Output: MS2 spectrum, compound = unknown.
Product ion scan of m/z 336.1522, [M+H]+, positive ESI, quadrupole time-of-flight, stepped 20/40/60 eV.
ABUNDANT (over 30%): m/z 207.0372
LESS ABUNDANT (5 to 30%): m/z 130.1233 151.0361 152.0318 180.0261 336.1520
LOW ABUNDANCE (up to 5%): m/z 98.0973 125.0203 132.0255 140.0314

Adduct [M+H]+ -> M = 336.1522 - 1.0073 = 335.1449 Da
Elemental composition C17H19F2N3O2 (+1.2 ppm, RDBE 9), picked from 46 formulas within 10 ppm.
Interpretation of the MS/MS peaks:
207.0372 C10H5F2N2O+, loss of C7H15NO
130.1233 C7H16NO+, loss of C10H4F2N2O
98.0973 C6H12N+, loss of C11H8F2N2O2
Conclusion: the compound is COCC1(C)CCN(C(=O)c2c[nH]nc2-c2c(F)cccc2F)C1, formula C17H19F2N3O2.
A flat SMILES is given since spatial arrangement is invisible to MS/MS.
